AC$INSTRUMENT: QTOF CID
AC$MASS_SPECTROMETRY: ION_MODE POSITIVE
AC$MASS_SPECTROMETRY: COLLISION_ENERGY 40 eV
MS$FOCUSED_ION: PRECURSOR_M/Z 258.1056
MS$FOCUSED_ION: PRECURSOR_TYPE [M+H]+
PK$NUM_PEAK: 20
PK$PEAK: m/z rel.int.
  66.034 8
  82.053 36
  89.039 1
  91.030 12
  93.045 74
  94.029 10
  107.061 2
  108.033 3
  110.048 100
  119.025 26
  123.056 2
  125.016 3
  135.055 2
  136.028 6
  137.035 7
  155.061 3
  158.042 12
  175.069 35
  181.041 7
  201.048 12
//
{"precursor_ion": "C11H14F2N3O2+", "fragments": "201.048 C8H7F2N2O2+; 175.069 C7H9F2N2O+; 158.042 C7H6F2NO+; 137.035 C6H5N2O2+; 94.029 C5H4NO+; 93.045 C5H5N2+; 82.053 C4H6N2+; 66.034 C4H4N+", "formula": "C11H13F2N3O2", "rdbe": "6", "groups": "urea; pyridine", "name": "1-[6-(2,2-difluoroethoxy)pyridin-2-yl]-3-(prop-2-en-1-yl)urea", "smiles": "C=CCNC(=O)Nc1cccc(OCC(F)F)n1"}
